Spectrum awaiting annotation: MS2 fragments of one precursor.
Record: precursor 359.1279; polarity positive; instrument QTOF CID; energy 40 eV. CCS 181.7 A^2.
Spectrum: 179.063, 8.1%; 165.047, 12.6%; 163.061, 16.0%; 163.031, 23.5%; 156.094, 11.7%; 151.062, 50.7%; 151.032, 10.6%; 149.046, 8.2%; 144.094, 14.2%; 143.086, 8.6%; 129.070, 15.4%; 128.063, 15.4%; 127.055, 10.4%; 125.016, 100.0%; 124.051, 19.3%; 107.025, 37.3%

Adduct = [M+H]+
Formula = C18H19ClN4O2
Smiles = Cc1noc2ncnc(NCC3(c4cccc(Cl)c4)CCOCC3)c12
Name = N-{[4-(3-chlorophenyl)oxan-4-yl]methyl}-3-methyl-[1,2]oxazolo[5,4-d]pyrimidin-4-amine
